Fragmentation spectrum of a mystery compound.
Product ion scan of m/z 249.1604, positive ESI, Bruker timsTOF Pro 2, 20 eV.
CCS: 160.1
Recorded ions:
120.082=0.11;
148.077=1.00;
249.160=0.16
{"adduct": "[M+H]+", "neutral_mass": "248.1525", "precursor_ion": "C14H21N2O2+", "fragments": "148.077 C9H10NO+; 120.082 C8H10N+", "formula": "C14H20N2O2", "rdbe": "6", "groups": "amide, aniline nitrogen, benzene ring", "smiles": "c1ccc(N(C)C)cc1C(=O)NCC1CCCO1"}
